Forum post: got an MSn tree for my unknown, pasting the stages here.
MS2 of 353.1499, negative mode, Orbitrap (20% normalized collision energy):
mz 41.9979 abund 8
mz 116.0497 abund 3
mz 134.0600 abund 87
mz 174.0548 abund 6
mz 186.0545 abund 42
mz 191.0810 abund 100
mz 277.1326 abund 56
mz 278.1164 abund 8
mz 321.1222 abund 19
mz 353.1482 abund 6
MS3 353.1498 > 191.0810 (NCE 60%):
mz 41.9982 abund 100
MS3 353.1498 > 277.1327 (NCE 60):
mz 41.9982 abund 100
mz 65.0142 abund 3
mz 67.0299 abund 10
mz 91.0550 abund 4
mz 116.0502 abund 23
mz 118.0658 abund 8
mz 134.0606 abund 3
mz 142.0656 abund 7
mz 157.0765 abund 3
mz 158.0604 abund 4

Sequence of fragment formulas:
C20H21N2O4- -(C2H4O3)-> C18H17N2O-
- So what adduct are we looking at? [M-H]-
- Molecular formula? C20H22N2O4
- Which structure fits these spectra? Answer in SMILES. COC(=O)C(Cc1ccccc1)NC(=O)CNC(=O)c1ccc(C)cc1
